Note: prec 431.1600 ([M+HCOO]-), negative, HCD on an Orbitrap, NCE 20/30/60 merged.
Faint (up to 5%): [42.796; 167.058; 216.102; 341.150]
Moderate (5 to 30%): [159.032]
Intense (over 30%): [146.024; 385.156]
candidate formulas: C19H22F4N2O2 (+0.1 ppm), C11H27ClN8O3S (+0.7 ppm), C15H32FN2O2PS2 (-2.3 ppm), C16H32ClFN2OS2 (-2.8 ppm), C24H22N2O3 (-3.2 ppm); 52 CHNOPSFCl formulas within 5 ppm
formula: C24H22N2O3
fragments: 385.156 C24H21N2O3-; 159.032 C9H5NO2-; 146.024 C8H4NO2-
smiles: CC(C)CC(C(=O)Nc1ccc2ccccc2c1)N1C(=O)c2ccccc2C1=O
name: 2-(1,3-dioxo-1,3-dihydro-2H-isoindol-2-yl)-4-methyl-N-(2-naphthyl)pentanamide
